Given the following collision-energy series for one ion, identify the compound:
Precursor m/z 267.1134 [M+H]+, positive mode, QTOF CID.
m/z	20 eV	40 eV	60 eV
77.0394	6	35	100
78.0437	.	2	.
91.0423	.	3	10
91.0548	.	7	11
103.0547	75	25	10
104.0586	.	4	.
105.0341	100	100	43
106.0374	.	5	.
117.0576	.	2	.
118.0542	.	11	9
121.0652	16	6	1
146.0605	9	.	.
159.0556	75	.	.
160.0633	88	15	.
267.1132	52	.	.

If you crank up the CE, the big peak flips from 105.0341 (C7H5O+) to 77.0394 (C6H5+).
{"formula": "C16H14N2O2", "smiles": "c1(-c2nnc(COc3cccc(C)c3)o2)ccccc1", "name": "2-[(3-methylphenoxy)methyl]-5-phenyl-1,3,4-oxadiazole"}
